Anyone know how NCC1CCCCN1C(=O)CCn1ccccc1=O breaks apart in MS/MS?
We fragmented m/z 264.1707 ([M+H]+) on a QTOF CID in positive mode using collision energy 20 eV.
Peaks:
# Small (up to 5%)
98.097,150.056
# Medium (5 to 30%)
151.123
# Large (over 30%)
152.107,169.134,264.171
Collision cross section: 155.5
